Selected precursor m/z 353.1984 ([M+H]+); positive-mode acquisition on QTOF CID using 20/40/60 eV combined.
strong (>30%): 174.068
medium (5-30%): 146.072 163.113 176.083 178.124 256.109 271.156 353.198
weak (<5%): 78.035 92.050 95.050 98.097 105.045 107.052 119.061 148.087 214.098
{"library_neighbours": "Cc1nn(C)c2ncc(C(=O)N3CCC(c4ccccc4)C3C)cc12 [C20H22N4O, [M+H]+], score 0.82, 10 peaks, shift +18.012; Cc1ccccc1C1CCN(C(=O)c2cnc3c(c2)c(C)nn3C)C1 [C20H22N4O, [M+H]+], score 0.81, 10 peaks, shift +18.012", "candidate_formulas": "C11H26FN8O2P (+3.1 ppm), C20H24N4O2 (+3.4 ppm), C12H25F5N4O2 (+3.9 ppm), C20H32OS2 (+4.7 ppm), C25H24N2 (-8.0 ppm); 37 CHNOPSFCl formulas within 10 ppm", "formula": "C20H24N4O2", "fragments": "271.156 C15H19N4O+; 178.124 C11H16NO+; 176.083 C9H10N3O+; 174.068 C9H8N3O+; 163.113 C11H15O+; 146.072 C8H8N3+", "smiles": "Cc1ccc(C2CC(C)CCN2C(=O)c2cnc3c(c2)c(C)nn3C)o1"}
